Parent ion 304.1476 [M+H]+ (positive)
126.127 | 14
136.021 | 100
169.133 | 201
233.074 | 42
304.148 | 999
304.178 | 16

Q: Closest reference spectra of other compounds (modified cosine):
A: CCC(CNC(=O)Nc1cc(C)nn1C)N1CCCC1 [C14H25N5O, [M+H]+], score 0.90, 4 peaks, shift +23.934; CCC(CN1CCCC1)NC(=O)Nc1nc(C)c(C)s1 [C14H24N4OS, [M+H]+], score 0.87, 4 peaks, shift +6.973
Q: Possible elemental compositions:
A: C16H21N3OS (-0.7 ppm), C10H20F3N3O4 (-0.9 ppm), C11H21F4N3S (+3.6 ppm), C17H22NO2P (+5.0 ppm); 14 CHNOPSFCl formulas within 5 ppm
Q: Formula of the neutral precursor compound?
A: C16H21N3OS
Q: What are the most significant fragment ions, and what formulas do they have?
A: 233.074 C12H13N2OS+, 169.133 C9H17N2O+, 136.021 C7H6NS+
Q: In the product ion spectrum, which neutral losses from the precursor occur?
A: C4H9N (pyrrolidine) to 233.074
Q: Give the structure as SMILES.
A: O=C(NCCCCN1CCCC1)c1nc2ccccc2s1
Q: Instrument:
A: Orbitrap ID-X
Q: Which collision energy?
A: NCE 20%
